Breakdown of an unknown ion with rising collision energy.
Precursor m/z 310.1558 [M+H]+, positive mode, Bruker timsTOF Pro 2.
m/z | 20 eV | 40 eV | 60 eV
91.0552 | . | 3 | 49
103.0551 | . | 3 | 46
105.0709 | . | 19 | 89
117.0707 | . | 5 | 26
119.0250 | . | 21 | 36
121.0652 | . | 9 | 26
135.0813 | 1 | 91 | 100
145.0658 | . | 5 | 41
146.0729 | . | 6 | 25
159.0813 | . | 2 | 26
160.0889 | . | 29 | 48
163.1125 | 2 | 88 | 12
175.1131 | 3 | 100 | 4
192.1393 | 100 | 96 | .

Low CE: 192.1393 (C12H18NO+) most intense. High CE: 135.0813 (C9H11O+) most intense.
Exercise: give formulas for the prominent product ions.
192.1393 C12H18NO+, 175.1131 C12H15O+, 163.1125 C11H15O+, 160.0889 C9H10N3+, 159.0813 C11H11O+, 146.0729 C8H8N3+, 145.0658 C10H9O+, 135.0813 C9H11O+
Elemental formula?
C18H19N3O2
Candidate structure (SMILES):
COc1ccc2c(c1)C(C)CN(C(=O)c1cc(C#N)c[nH]1)CC2
